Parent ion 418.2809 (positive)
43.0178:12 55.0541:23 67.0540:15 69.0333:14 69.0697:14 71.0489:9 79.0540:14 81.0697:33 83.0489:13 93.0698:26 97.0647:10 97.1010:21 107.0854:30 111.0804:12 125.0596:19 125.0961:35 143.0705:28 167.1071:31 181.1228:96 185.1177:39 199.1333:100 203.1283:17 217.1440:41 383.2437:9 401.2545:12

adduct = [M+NH4]+
neutral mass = 400.2461
formula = C21H36O7
fragments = 217.1440 C11H21O4+, 199.1333 C11H19O3+, 185.1177 C10H17O3+, 181.1228 C11H17O2+, 125.0961 C8H13O+
class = Organic acids and derivatives > Carboxylic acids and derivatives > Dicarboxylic acids and derivatives
np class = Polyketides; Polyethers
name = Bonactin
smiles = CCC(O)CC1CCC(C(C)C(=O)OC(C)CC2CCC(C(C)C(=O)O)O2)O1
main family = Streptomycetaceae
instrument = Orbitrap ID-X
collision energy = NCE 20/30/60 merged
